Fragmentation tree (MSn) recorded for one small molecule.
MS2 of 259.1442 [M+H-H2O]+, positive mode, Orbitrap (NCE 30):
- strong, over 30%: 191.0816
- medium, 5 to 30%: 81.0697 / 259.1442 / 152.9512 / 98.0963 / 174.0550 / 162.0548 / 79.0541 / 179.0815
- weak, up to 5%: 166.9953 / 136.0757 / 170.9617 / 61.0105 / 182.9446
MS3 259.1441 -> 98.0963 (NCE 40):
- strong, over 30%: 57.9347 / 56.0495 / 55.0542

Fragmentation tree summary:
C15H19N2O2+ -(C9H7NO2)-> C6H12N+
{"formula": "C15H20N2O3", "smiles": "N(CCC1(O)CCC1)C(=O)Nc1cccc2c1CCO2"}
